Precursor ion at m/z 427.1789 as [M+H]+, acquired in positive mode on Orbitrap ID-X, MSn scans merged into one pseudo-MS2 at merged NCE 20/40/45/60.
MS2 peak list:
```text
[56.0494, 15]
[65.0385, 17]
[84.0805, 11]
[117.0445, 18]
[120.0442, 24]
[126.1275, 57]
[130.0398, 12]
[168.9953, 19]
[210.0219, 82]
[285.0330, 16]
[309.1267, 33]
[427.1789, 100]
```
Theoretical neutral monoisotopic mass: 426.1726. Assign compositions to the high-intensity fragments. 285.0330 C14H9N2O3S+; 126.1275 C8H16N+; 117.0445 C7H5N2+; 65.0385 C5H5+; 56.0494 C3H6N+. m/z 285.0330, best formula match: C14H9N2O3S+. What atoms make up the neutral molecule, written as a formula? C22H26N4O3S. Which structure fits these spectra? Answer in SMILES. CC1CCN(CCNS(=O)(=O)c2ccccc2-c2nc(-c3ccccc3)no2)CC1. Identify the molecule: N-[2-(4-METHYLPIPERIDIN-1-YL)ETHYL]-2-(3-PHENYL-1,2,4-OXADIAZOL-5-YL)BENZENE-1-SULFONAMIDE.
